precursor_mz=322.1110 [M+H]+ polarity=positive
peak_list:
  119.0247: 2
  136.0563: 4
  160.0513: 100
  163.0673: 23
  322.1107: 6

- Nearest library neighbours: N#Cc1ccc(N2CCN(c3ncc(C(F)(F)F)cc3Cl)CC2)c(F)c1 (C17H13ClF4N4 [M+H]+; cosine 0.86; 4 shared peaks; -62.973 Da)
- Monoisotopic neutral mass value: 321.1026
- Predicted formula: C17H12FN5O
- Report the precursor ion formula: C17H13FN5O+
- Annotate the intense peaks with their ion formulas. 163.0673 C9H8FN2+; 160.0513 C8H6N3O+
- What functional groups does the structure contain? amide; benzene ring; pyridine; imidazole; pyrazole; aryl fluoride
- Best-matching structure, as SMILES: O=C(Nc1ccc2nccn2c1)c1ccn(-c2ccc(F)cc2)n1
- Proper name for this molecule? 1-(4-fluorophenyl)-N-{imidazo[1,2-a]pyridin-6-yl}-1H-pyrazole-3-carboxamide
- Instrument: Bruker timsTOF Pro 2
- Which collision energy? 40 eV
